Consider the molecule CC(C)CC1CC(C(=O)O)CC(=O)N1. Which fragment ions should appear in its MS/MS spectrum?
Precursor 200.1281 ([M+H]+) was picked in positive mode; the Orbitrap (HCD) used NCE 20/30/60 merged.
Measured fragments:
ABUNDANT, above 30% of base peak: m/z 200.128 [C10H18NO3+],182.118 [C10H16NO2+],165.091 [C10H13O2+],67.054 [C5H7+],55.054 [C4H7+],69.070 [C5H9+],95.085 [C7H11+]
LESS ABUNDANT, 5-30%: m/z 137.096 [C9H13O+],109.101 [C8H13+],154.122 [C9H16NO+],119.085 [C9H11+],91.054 [C7H7+],41.038 [C3H5+],138.091 [C8H12NO+],93.070 [C7H9+],147.080 [C10H11O+],83.085 [C6H11+],164.107 [C10H14NO+],81.070 [C6H9+],121.101 [C9H13+]
